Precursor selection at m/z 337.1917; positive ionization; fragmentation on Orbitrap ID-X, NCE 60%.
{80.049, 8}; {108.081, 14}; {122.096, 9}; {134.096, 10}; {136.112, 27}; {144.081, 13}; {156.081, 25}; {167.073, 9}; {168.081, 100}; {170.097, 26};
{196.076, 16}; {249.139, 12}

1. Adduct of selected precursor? [M+H]+
2. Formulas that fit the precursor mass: C14H24N8S (-0.1 ppm), C8H23F3N8O3 (-0.3 ppm), C16H27F3N2S (-0.8 ppm), C21H24N2O2 (+1.9 ppm); 17 CHNOPSFCl formulas within 5 ppm
3. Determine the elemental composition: C21H24N2O2
4. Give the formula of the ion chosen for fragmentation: C21H25N2O2+
